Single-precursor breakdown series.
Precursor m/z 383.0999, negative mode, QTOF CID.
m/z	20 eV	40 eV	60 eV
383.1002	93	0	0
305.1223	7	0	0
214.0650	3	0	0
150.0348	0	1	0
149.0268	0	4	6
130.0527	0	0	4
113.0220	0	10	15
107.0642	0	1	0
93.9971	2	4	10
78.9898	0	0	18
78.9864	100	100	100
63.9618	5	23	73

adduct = [M-H]-
fragments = 113.0220 C6H3F2-, 78.9864 CH3O2S-, 63.9618 O2S-
formula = C16H18F2N4O3S
smiles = Cn1ncc2c1CCN(S(C)(=O)=O)C2C(=O)NCc1cccc(F)c1F
name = N-[(2,3-difluorophenyl)methyl]-5-methanesulfonyl-1-methyl-1H,4H,5H,6H,7H-pyrazolo[4,3-c]pyridine-4-carboxamide
